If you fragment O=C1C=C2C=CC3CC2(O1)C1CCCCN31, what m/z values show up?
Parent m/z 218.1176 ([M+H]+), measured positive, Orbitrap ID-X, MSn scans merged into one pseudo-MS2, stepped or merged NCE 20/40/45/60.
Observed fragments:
LARGE (30-100%): 82.065, 84.081, 218.118. MEDIUM (5-30%): 56.049, 68.049, 83.073. SMALL (0-5%): 55.054, 128.062, 129.070, 162.091, 172.112, 190.086, 200.107.
